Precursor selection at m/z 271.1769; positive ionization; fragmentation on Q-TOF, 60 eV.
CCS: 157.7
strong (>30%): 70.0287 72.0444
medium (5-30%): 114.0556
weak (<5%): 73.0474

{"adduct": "[M+H]+", "formula": "C12H22N4O3", "smiles": "CN(C)C(=O)N1CCN(C(=O)N2CCOCC2)CC1"}
